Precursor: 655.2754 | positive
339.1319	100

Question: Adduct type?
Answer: [2M+Na]+
Question: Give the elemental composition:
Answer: C17H20N2O4
Question: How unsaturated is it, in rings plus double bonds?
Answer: 9
Question: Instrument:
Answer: Bruker timsTOF Pro 2
Question: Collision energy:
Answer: 40 eV
Question: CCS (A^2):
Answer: 250.1
